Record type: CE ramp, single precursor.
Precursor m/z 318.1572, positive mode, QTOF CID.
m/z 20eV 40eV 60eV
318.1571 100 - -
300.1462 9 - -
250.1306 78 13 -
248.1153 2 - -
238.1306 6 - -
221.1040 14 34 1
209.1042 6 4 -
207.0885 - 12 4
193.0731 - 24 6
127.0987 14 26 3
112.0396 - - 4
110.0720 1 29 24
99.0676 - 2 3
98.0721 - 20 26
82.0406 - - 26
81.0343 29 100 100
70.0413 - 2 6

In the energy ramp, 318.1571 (C15H20N5O3+) starts as the base peak and 81.0343 (C5H5O+) ends as it.
- What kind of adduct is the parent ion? [M+H]+
- State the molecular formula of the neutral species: C15H19N5O3
- Suggested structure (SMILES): CCn1cnnc1CNC(=O)C1CC(=O)N(Cc2ccco2)C1
- Can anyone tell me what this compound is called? N-[(4-ethyl-4H-1,2,4-triazol-3-yl)methyl]-1-[(furan-2-yl)methyl]-5-oxopyrrolidine-3-carboxamide
